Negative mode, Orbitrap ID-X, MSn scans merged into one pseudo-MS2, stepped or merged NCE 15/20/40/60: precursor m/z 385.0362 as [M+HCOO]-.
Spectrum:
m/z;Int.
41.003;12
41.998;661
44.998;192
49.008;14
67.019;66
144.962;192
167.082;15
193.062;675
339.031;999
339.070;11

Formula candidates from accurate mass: C15H14Cl2N2O3 (-0.4 ppm), C12H17ClO7S (-1.0 ppm), C10H12F3N4O2PS (+2.7 ppm), C11H9FN6O4S (-3.0 ppm), C16H9ClF4N2 (-3.1 ppm); 67 CHNOPSFCl formulas within 5 ppm. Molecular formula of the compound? C15H14Cl2N2O3. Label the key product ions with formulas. 339.031 C15H13Cl2N2O3-, 193.062 C9H9N2O3-, 144.962 C6H3Cl2-, 67.019 C4H3O-, 41.998 CNO-. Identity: N-{3-[(2,5-dichlorobenzoyl)amino]propyl}-2-furamide. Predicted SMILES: O=C(NCCCNC(=O)c1cc(Cl)ccc1Cl)c1ccco1.
